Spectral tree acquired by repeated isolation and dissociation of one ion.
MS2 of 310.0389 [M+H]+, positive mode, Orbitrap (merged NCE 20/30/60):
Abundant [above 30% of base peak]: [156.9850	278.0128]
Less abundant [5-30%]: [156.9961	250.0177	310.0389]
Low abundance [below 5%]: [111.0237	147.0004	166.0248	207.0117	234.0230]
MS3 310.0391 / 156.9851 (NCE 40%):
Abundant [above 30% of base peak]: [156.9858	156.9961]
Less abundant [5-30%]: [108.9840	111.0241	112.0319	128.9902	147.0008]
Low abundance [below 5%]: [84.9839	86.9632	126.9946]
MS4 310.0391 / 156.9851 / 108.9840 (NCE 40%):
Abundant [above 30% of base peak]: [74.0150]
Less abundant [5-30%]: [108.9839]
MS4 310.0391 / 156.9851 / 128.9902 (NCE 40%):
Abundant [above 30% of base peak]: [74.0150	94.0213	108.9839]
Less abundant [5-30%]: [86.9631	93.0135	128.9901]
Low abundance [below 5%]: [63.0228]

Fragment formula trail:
C13H10ClFN3O3+, minus C6H7N3O2 gives C7H3ClFO+, minus CHFO gives C6H2Cl+
C13H10ClFN3O3+, minus C6H7N3O2 gives C7H3ClFO+, minus CO gives C6H3ClF+
- What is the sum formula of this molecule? C13H9ClFN3O3
- SMILES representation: COC(=O)c1nccnc1NC(=O)c1cc(Cl)ccc1F
